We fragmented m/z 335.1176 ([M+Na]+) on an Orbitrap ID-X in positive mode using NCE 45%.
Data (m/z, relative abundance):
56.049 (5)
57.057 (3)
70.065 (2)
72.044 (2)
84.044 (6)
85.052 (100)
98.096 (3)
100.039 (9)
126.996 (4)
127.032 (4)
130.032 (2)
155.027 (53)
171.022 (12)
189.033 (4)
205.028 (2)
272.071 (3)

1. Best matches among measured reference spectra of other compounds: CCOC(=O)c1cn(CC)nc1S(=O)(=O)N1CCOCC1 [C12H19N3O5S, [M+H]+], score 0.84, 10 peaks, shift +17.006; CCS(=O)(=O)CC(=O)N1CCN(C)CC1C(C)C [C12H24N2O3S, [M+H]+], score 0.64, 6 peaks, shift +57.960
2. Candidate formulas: C18H17FN2O2 (+3.1 ppm), C10H16N8O4 (-3.4 ppm), C8H15F3N8O2 (+4.4 ppm); 22 CHNOPSFCl formulas within 5 ppm
3. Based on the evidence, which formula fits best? C18H17FN2O2
4. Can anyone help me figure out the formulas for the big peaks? 85.052 C4H7NO+, 84.044 C4H6NO+, 56.049 C3H6N+
5. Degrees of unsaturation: 11
